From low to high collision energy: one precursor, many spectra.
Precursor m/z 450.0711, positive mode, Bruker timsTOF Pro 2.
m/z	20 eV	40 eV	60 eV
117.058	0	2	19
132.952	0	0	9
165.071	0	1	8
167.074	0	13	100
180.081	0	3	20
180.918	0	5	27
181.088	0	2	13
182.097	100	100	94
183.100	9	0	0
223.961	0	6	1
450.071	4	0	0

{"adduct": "[M+H]+", "fragments": "182.097 C13H12N+; 180.918 C4H2ClO2S2+; 180.081 C13H10N+; 117.058 C8H7N+", "formula": "C20H20ClN3O3S2", "smiles": "C1CC(c2c[nH]c3ccccc23)=CCN1C(=O)CN(C)S(=O)(=O)c1ccc(Cl)s1", "name": "5-chloro-N-{2-[4-(1H-indol-3-yl)-1,2,3,6-tetrahydropyridin-1-yl]-2-oxoethyl}-N-methylthiophene-2-sulfonamide"}
